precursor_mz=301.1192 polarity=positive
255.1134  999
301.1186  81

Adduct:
[M+H]+
Possible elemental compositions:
C14H21O5P (-2.5 ppm), C16H16N2O4 (+3.1 ppm), C13H20N2O4S (-8.2 ppm), C16H19ClF2O (+8.9 ppm), C11H14F2N6O2 (-9.0 ppm); 43 CHNOPSFCl formulas within 10 ppm
Composition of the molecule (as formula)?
C16H16N2O4
Write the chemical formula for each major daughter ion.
255.1134 C15H15N2O2+
Compound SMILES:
CC(C)(C(=O)O)c1ccc(NC(=O)c2cc[nH]c(=O)c2)cc1
MS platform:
Bruker timsTOF Pro 2
CE:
20 eV
Collision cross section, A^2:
165.8
